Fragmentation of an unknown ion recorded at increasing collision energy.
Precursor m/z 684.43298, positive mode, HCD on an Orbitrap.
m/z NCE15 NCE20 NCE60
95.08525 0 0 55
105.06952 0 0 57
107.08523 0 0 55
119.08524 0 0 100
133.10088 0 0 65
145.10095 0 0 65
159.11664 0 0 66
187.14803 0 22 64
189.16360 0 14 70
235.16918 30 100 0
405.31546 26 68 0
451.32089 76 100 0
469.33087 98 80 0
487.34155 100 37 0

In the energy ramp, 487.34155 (C30H47O5+) starts as the base peak and 119.08524 (C9H11+) ends as it.
1. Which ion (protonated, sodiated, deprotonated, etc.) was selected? [M+NH4]+
2. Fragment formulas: 487.34155 C30H47O5+; 469.33087 C30H45O4+; 451.32089 C30H43O3+; 405.31546 C29H41O+; 235.16918 C15H23O2+; 189.16360 C14H21+; 187.14803 C14H19+; 159.11664 C12H15+
3. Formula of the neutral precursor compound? C36H58O11
4. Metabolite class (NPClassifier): Terpenoids / Triterpenoids / Oleanane triterpenoids
5. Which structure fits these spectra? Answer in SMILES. CC1(C)CCC2(C(=O)O)CCC3(C)C(=CCC4C5(C)CC(O)C(OC6OC(CO)C(O)C(O)C6O)C(C)(CO)C5C(O)CC43C)C2C1
6. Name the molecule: 3-(Hexopyranosyloxy)-2,6,23-trihydroxyolean-12-en-28-oic acid
7. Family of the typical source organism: Sapotaceae
